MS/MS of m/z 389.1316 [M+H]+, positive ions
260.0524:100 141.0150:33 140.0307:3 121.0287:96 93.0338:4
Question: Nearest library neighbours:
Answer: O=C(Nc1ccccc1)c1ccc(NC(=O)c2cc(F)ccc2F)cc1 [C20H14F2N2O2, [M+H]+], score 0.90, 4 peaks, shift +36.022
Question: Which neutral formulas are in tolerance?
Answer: C16H30Cl2O4S (+0.4 ppm), C20H18F2N2O4 (+2.2 ppm), C11H26FN6O2PS2 (-9.6 ppm); 148 CHNOPSFCl formulas within 10 ppm
Question: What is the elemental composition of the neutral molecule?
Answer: C20H18F2N2O4
Question: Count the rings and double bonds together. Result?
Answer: 12
Question: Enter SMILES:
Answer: O=C(Nc1ccc(C(=O)N2CCC(C(=O)O)CC2)cc1)c1cc(F)ccc1F
Question: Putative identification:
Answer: 1-[4-(2,5-difluorobenzamido)benzoyl]piperidine-4-carboxylic acid
Question: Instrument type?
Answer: Bruker timsTOF Pro 2
Question: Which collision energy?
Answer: 40 eV
Question: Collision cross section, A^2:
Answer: 197.7
